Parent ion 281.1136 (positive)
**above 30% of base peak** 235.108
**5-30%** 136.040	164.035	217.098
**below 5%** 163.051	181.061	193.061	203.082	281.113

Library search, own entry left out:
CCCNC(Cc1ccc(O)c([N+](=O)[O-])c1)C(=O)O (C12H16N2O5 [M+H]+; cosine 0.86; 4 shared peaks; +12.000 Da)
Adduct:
[M+H]+
Neutral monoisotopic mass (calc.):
280.1059
Formula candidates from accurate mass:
C19H14F2 (-0.1 ppm), C13H16N2O5 (+1.4 ppm), C16H21ClS (+3.8 ppm), C8H17ClN6O3 (+4.5 ppm), C12H19F2O3P (+8.3 ppm); 25 CHNOPSFCl formulas within 10 ppm
Elemental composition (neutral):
C13H16N2O5
What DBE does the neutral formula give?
7
Identify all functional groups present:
carboxylic acid; ester; amide; methoxy; pyridine
Report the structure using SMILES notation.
CCCC(NC(=O)c1cccc(C(=O)OC)n1)C(=O)O
Instrument:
Bruker timsTOF Pro 2
CE:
20 eV
Collision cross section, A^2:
166.7
